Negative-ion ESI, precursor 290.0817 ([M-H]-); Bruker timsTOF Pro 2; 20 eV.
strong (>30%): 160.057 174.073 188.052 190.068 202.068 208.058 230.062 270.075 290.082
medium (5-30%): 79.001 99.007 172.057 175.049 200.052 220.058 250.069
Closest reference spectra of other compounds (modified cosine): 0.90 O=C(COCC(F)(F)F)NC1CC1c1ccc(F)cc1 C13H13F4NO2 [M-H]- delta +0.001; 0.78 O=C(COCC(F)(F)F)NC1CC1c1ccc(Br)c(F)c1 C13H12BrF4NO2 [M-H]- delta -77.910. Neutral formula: C13H13F4NO2. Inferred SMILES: O=C(COCC(F)(F)F)NC1CC1c1cccc(F)c1.
